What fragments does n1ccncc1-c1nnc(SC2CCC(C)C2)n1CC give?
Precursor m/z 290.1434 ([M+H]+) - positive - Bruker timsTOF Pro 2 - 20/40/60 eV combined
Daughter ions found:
79.030;2
80.038;2
105.033;3
106.041;8
121.052;5
122.059;3
163.008;5
180.035;67
208.066;100
290.145;11
Collision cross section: 167.5
